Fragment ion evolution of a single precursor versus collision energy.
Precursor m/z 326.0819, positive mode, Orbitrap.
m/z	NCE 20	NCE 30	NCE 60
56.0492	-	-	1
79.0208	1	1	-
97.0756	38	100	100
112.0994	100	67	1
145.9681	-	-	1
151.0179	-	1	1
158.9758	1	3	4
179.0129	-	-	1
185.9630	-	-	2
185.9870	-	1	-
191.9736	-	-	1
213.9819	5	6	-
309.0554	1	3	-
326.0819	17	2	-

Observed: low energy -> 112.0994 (C6H12N2+) base peak; high energy -> 97.0756 (C5H9N2+) base peak.
ADDUCT: [M+H]+
FRAGMENTS: 112.0994 C6H12N2+, 97.0756 C5H9N2+
FORMULA: C15H17Cl2N3O
SMILES: COc1c(C(C#N)N2N=C(C)CC2(C)C)ccc(Cl)c1Cl
